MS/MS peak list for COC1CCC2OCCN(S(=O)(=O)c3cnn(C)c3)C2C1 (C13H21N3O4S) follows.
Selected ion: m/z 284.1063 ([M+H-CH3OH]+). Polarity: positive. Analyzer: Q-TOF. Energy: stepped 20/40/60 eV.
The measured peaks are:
strong (>30%): 84.082 [C5H10N+] 126.092 [C7H12NO+] 133.083 143.119 145.006 [C4H5N2O2S+] 284.108 [C12H18N3O3S+]
medium (5-30%): 70.040 88.023 93.070 [C7H9+] 95.013
Collision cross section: 165.1
